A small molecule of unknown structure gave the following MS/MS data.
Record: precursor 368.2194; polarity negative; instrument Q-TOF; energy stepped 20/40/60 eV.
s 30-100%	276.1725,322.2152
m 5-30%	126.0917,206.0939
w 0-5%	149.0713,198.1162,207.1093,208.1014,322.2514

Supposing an [M+HCOO]- ion, M works out to 368.2194 - 44.9982 = 323.2212 Da.
15 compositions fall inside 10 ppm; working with C17H29N3O3 (+0.9 ppm; RDBE 5).
So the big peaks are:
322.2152 C17H28N3O3-, loss of formic acid from the adduct (CH2O2)
276.1725 C15H22N3O2-, loss of C3H8O3
206.0939 C10H12N3O2-, loss of C8H18O3
126.0917 C7H12NO-, loss of C11H18N2O4
Each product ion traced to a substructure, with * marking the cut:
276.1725 *C1CC(O)(CNC(=O)Cc2c(C)nn(C)c2C)C1(C)C
206.0939 *C(*)(O)CNC(=O)Cc1c(C)nn(C)c1C
126.0917 *NCC1(O)CC(*)C1(C)C
The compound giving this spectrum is N-[(3-ethoxy-1-hydroxy-2,2-dimethylcyclobutyl)methyl]-2-(1,3,5-trimethyl-1H-pyrazol-4-yl)acetamide, C17H29N3O3, SMILES C(C(=O)NCC1(O)CC(OCC)C1(C)C)c1c(C)nn(C)c1C.
Isomers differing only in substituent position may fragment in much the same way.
